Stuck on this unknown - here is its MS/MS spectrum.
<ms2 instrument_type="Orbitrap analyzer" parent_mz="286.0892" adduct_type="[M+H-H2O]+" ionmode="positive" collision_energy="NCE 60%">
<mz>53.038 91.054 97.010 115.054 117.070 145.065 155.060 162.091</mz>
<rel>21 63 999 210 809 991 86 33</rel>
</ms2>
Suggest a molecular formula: C16H17NO3S. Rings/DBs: 9. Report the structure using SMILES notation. O=C(Cc1cccs1)NCC1(O)CCOc2ccccc21.
